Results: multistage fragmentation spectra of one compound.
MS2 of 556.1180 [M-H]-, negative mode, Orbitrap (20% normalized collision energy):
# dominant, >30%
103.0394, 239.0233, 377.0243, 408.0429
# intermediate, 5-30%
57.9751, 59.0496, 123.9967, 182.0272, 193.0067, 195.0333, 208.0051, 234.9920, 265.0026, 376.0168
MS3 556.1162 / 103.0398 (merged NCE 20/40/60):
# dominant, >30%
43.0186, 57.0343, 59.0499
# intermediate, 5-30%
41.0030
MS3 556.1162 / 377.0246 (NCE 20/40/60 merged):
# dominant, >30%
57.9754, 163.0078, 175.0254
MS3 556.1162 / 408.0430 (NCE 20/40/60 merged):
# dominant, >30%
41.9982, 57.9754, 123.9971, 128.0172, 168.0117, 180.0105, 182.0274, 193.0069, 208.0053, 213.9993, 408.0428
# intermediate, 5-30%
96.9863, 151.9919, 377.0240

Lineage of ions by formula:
C21H26N5O9S2-, minus C17H19N5O6S2 gives C4H7O3-
FORMULA: C21H27N5O9S2
CLASS: Lactams / Beta lactams
NAME: cefpodoxime proxetil
SMILES: COCC1=C(C(=O)OC(C)OC(=O)OC(C)C)N2C(=O)C(NC(=O)C(=NOC)c3csc(N)n3)C2SC1
